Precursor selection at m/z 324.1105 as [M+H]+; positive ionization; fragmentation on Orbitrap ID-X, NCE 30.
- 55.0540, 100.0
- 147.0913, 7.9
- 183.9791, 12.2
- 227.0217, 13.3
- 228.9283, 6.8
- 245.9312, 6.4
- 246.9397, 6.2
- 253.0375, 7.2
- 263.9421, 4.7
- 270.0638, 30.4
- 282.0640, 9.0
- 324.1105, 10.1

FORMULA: C15H18ClN3O3
PRECURSOR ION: C15H19ClN3O3+
FRAGMENTS: 270.0638 C11H13ClN3O3+, 227.0217 C9H8ClN2O3+, 55.0540 C4H7+
SMILES: O=C(c1ccc([N+](=O)[O-])cc1Cl)N1CCN(CC2CC2)CC1
